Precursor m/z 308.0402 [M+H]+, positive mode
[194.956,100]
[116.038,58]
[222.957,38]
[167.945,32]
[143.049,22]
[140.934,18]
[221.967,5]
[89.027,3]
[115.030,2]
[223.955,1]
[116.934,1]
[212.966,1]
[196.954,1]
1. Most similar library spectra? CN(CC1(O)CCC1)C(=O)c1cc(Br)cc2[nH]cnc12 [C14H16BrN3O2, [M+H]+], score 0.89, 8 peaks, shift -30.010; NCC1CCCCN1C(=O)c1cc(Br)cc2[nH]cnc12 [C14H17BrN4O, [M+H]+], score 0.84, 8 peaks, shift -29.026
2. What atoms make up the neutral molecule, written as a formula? C13H14BrN3O
3. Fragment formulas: 221.967 C8H5BrN3+; 194.956 C7H4BrN2+; 116.038 C7H4N2+
4. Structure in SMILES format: O=C(NCC1CCC1)c1cc(Br)cc2[nH]cnc12
5. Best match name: 6-bromo-N-(cyclobutylmethyl)-1H-1,3-benzodiazole-4-carboxamide
6. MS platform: Bruker timsTOF Pro 2
7. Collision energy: 60 eV
